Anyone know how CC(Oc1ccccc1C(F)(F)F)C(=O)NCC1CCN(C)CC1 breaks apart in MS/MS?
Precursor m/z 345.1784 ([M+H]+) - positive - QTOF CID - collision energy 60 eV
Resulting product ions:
82.066 14 C5H8N+
83.074 9 C5H9N+
84.081 6 C5H10N+
94.065 6 C6H8N+
95.029 7
96.082 43 C6H10N+
98.097 9 C6H12N+
110.097 29 C7H12N+
112.113 100 C7H14N+
143.031 45
147.045 5 C9H7O2+
149.040 6
